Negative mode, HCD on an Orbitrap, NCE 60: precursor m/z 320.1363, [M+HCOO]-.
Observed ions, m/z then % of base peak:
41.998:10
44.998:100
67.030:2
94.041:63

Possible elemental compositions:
C13H17N5O2 (-0.5 ppm), C10H21ClF3N3 (+1.8 ppm), C8H18ClN9 (+2.6 ppm), C12H21NO6 (+4.4 ppm); 8 CHNOPSFCl formulas within 5 ppm
What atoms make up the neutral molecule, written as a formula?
C13H17N5O2
Note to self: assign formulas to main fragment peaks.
94.041 C4H4N3-
Sum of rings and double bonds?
8
Proposed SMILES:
Cc1noc(C2CC(O)C(CNc3cnccn3)C2)n1
Name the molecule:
(1R,2R,4S)-4-(3-methyl-1,2,4-oxadiazol-5-yl)-2-{[(pyrazin-2-yl)amino]methyl}cyclopentan-1-ol
